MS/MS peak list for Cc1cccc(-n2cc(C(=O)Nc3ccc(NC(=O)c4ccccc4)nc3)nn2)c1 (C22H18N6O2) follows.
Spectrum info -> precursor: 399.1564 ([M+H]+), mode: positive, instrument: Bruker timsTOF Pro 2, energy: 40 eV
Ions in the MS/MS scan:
[105.034 100]
[250.098 29]
[131.074 24]
[235.075 23]
[222.103 18]
[77.039 18]
[222.067 16]
[249.090 12]
[207.078 9]
[206.073 9]
[232.087 8]
[224.084 8]
[195.093 8]
[198.080 8]
[223.079 7]
[196.088 7]
Ion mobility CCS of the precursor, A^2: 210.3
